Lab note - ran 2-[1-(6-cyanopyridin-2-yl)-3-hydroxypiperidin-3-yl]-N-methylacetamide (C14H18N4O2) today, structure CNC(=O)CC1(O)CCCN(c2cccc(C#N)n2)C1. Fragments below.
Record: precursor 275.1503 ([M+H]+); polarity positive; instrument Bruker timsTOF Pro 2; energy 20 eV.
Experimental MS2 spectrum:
• (257.1402 100)
• (198.1029 56)
• (226.0978 21)
• (138.0916 17)
• (126.0916 13)
• (275.1508 12)
• (132.0561 4)
• (81.0705 2)
CCS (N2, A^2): 160.7
